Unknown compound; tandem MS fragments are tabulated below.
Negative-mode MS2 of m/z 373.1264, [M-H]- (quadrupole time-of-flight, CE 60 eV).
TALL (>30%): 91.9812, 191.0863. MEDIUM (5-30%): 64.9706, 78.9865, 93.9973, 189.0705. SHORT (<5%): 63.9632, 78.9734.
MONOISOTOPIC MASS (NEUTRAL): 374.1334
Formula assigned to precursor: C16H25N2O4S2-
Write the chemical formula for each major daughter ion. 191.0863 C7H15N2O2S-; 189.0705 C7H13N2O2S-; 93.9973 CH4NO2S-; 91.9812 CH2NO2S-; 78.9865 CH3O2S-
Can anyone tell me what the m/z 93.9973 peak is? CH4NO2S-
Neutral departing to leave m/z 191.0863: C9H10O2S
Provide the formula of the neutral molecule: C16H26N2O4S2
Hydrogen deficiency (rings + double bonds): 5
Annotated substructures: sulfonamide; benzene ring; piperidine
Deduced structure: CCc1ccc(CS(=O)(=O)N2CCCCC2CNS(C)(=O)=O)cc1
